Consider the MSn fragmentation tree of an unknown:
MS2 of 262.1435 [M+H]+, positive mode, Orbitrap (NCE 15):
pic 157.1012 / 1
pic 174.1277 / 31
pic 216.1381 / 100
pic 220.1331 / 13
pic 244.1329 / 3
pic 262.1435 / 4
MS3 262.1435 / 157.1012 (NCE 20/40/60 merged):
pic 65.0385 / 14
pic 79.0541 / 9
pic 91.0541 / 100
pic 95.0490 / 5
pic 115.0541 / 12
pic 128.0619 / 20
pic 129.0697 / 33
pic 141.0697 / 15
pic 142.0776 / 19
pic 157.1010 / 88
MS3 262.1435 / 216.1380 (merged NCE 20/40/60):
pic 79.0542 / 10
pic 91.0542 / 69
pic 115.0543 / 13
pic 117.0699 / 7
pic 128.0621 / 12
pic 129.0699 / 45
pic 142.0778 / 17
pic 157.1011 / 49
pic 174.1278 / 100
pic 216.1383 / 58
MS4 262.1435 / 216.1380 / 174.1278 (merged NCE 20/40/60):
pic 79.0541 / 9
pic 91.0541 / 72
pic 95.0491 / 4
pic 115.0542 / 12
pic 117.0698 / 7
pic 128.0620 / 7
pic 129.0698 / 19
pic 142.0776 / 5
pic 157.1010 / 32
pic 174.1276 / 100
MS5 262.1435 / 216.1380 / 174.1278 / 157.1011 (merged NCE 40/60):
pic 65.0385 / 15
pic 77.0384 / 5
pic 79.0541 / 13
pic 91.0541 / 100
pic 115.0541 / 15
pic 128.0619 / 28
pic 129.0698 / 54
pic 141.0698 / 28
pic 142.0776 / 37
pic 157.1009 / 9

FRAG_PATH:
C15H20NO3+, minus C3H7NO3 gives C12H13+
C15H20NO3+, minus CH2O2 gives C14H18NO+, minus C2H2O gives C12H16N+, minus H3N gives C12H13+
Formula: C15H19NO3
Smiles: CC(=O)NC1(C(=O)O)CCC(c2ccccc2)CC1
